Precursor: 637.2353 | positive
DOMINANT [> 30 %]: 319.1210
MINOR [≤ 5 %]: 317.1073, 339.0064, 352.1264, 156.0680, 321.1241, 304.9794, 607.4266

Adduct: [2M+H]+
Neutral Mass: 318.1128
Formula: C15H15FN4O3
Instrument: Bruker timsTOF Pro 2
Collision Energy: 20 eV
Ccs: 243.1
